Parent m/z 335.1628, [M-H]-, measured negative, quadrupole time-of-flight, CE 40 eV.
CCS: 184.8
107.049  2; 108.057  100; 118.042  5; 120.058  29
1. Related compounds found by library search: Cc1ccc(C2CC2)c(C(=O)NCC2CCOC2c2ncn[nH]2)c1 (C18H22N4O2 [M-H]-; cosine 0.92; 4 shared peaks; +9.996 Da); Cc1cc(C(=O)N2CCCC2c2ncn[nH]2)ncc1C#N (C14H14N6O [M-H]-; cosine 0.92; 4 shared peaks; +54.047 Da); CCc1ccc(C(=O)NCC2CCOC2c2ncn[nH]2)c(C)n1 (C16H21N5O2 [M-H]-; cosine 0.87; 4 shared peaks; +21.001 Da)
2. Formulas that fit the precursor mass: C18H20N6O (+0.6 ppm), C18H25FN2OS (+8.7 ppm), C15H24N6OS (-9.4 ppm); 41 CHNOPSFCl formulas within 10 ppm
3. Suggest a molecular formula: C18H20N6O
4. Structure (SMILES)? Cc1cc(C)n(-c2ccc(C(=O)N3CCCC3c3nc[nH]n3)cc2)n1
5. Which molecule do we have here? 3-[(2R)-1-[4-(3,5-dimethyl-1H-pyrazol-1-yl)benzoyl]pyrrolidin-2-yl]-1H-1,2,4-triazole
